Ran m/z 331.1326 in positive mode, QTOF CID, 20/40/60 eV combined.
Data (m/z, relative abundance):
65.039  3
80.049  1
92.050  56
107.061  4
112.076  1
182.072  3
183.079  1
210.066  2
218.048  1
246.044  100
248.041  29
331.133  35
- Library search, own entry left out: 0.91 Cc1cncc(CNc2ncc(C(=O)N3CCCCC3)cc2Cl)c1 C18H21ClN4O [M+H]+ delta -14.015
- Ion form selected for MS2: [M+H]+
- Identify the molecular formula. C17H19ClN4O
- Annotate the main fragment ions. 246.044 C12H9ClN3O+, 107.061 C6H7N2+, 92.050 C6H6N+
- Please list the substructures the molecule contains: amide; pyridine; piperidine; aryl chloride
- Putative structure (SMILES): O=C(c1cnc(NCc2cccnc2)c(Cl)c1)N1CCCCC1
